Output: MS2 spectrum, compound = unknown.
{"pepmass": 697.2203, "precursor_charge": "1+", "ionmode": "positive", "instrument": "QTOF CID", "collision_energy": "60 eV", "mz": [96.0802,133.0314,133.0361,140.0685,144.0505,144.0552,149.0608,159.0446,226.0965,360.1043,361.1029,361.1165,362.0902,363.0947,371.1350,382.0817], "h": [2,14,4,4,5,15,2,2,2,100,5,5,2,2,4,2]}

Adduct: [2M+Na]+
Formula: C17H20FNO3S
Smiles: CCCOc1cc(C)c(C)cc1S(=O)(=O)Nc1ccccc1F
